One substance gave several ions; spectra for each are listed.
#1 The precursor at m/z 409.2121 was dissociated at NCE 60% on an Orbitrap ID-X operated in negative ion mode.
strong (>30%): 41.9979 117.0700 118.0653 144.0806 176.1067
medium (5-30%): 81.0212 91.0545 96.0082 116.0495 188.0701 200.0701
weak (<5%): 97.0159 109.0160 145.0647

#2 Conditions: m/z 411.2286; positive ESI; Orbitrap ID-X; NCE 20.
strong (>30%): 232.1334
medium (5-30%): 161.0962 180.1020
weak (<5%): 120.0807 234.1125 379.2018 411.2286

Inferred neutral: 410.2194 from 409.2121 as [M-H]-, 410.2213 from 411.2286 as [M+H]+
formula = C24H30N2O4
fragments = from the [M+H]+ precursor, 232.1334 C14H18NO2+, 180.1020 C10H14NO2+, 161.0962 C11H13O+
smiles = COC(=O)C(Cc1ccccc1)NC(=O)CCNC(=O)c1ccc(C(C)(C)C)cc1
